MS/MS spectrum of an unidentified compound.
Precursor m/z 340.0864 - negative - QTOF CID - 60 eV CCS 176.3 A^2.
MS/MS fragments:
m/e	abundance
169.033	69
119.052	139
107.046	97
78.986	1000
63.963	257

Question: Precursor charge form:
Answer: [M-H]-
Question: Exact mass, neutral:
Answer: 341.0933
Question: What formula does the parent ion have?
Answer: C15H18NO6S-
Question: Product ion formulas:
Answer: 169.033 C8H9O2S-; 78.986 CH3O2S-; 63.963 O2S-
Question: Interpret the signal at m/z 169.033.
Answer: C8H9O2S-
Question: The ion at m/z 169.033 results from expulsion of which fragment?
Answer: C7H9NO4
Question: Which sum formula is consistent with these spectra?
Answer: C15H19NO6S
Question: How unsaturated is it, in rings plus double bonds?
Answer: 7
Question: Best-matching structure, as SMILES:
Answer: Cc1ccc(C(=O)N2CCOC(CC(=O)O)C2)cc1S(C)(=O)=O
